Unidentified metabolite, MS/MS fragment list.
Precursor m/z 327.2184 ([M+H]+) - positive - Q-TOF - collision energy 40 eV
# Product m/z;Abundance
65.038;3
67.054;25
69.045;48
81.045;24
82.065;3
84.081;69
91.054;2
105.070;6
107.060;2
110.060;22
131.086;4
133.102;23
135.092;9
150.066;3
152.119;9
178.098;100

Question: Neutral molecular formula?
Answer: C19H26N4O
Question: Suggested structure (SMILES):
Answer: Cc1cccc(C)c1CCNC(=O)N1CCC(n2cccn2)CC1
Question: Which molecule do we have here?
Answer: N-[2-(2,6-dimethylphenyl)ethyl]-4-(1H-pyrazol-1-yl)piperidine-1-carboxamide
